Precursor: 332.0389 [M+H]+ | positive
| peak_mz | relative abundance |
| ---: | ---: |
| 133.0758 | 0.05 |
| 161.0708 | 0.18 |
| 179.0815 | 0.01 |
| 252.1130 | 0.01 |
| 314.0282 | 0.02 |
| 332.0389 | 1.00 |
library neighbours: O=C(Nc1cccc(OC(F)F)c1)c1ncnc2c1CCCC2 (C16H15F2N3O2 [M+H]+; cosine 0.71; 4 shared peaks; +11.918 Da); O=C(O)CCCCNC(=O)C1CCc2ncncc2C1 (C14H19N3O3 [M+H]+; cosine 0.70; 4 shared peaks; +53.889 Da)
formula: C15H14BrN3O
smiles: O=C(Nc1ccccc1Br)c1ncnc2c1CCCC2
instrument: Orbitrap ID-X
collision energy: 20% (normalized)
